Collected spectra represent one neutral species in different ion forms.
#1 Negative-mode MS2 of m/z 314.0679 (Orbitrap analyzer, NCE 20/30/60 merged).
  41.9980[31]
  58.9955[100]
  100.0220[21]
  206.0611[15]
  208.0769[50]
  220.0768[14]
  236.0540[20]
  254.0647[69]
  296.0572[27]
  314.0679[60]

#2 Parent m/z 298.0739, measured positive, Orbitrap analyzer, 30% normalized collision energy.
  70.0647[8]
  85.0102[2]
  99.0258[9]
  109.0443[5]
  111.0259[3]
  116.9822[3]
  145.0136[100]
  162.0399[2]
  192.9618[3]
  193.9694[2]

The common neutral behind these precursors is 315.0752 from 314.0679 as [M-H]-; 315.0772 from 298.0739 as [M+H-H2O]+.
Question: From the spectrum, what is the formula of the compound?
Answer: C14H18FNO2S2
Question: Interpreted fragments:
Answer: from the [M-H]- precursor, 296.0572 C14H15FNOS2-; 254.0647 C12H13FNO2S-; 100.0220 C4H6NS-; 58.9955 C2H3S-; 41.9980 CNO-
Question: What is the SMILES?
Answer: C1SCCSCC1(O)CNC(=O)Cc1ccc(F)cc1
